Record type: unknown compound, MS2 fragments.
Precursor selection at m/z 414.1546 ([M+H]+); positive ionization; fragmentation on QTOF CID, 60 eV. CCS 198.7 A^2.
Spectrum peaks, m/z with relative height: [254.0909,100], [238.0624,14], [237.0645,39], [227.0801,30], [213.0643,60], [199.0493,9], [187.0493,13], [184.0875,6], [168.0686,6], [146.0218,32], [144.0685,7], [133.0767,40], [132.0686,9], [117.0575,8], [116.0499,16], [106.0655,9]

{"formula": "C21H18F3N5O", "smiles": "Cc1nn(-c2ccc(C(F)(F)F)cn2)c(C)c1CC(=O)Nc1cccc2[nH]ccc12", "name": "2-{3,5-dimethyl-1-[5-(trifluoromethyl)pyridin-2-yl]-1H-pyrazol-4-yl}-N-(1H-indol-4-yl)acetamide"}
